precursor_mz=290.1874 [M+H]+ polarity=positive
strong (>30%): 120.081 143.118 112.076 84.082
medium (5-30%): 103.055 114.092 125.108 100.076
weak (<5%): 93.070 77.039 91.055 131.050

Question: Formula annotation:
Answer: C16H23N3O2
Question: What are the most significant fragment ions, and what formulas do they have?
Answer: 143.118 C7H15N2O+, 120.081 C8H10N+, 112.076 C6H10NO+, 103.055 C8H7+, 84.082 C5H10N+
Question: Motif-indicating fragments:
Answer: 120.081 = phenylalanine immonium, 91.055 = benzyl/tropylium, 84.082 = tetrahydropyridinium (piperidine type), 77.039 = phenyl
Question: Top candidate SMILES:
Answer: CNC(=O)C1CCCN(C(=O)C(N)Cc2ccccc2)C1
Question: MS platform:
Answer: Bruker timsTOF Pro 2
Question: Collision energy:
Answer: 40 eV
Question: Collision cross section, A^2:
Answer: 170.8
